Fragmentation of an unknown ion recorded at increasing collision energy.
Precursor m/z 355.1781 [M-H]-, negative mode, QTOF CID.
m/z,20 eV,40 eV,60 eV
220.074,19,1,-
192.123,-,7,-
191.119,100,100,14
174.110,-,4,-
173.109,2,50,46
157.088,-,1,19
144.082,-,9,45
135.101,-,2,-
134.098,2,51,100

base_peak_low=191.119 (C11H15N2O-); base_peak_high=134.098 (C9H12N-)
Fragments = 220.074 C10H10N3O3-, 191.119 C11H15N2O-, 173.109 C11H13N2-, 144.082 C10H10N-, 134.098 C9H12N-
Formula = C19H24N4O3
Name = 2-({[(2-methoxypyridin-3-yl)methyl]carbamoyl}amino)-N-(2,4,6-trimethylphenyl)acetamide
Smiles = COc1ncccc1CNC(=O)NCC(=O)Nc1c(C)cc(C)cc1C
